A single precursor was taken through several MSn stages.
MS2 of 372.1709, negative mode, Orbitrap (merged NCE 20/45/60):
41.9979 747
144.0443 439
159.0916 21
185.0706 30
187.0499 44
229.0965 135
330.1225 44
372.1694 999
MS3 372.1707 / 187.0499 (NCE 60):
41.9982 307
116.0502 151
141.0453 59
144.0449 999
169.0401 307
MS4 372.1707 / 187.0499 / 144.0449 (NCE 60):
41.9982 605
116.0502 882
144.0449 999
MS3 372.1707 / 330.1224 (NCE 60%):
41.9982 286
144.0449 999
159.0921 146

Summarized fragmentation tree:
C23H22N3O2-, minus C13H15N gives C10H7N2O2-, minus CHNO gives C9H6NO-
C23H22N3O2-, minus C3H6 gives C20H16N3O2-
Which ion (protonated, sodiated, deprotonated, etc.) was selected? [M-H]-. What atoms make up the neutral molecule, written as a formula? C23H23N3O2. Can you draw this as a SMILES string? CC(C)n1cc(C(=O)NCCc2c[nH]c3ccccc23)c2ccccc2c1=O.
